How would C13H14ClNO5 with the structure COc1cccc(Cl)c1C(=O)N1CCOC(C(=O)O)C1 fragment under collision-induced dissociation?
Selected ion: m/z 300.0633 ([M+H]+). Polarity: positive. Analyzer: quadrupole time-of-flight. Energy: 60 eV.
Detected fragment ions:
strong (>30%): 125.9871 153.9822
medium (5-30%): 75.0236 97.9924 111.0001 138.9967 169.0055
weak (<5%): 77.0390
